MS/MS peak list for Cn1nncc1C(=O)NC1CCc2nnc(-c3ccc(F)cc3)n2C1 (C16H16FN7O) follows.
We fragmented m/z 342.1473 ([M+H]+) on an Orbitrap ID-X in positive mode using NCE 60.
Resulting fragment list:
strong (>30%): 216.0932 [C12H11FN3+] 122.0398 82.0284 [C4H4NO+] 68.0491 [C4H6N+]
medium (5-30%): 259.0992 [C13H12FN4O+] 190.0774 [C10H9FN3+] 177.0696 166.0837 96.0439 [C5H6NO+] 95.0601 56.0492 [C3H6N+] 55.0539 [C4H7+]
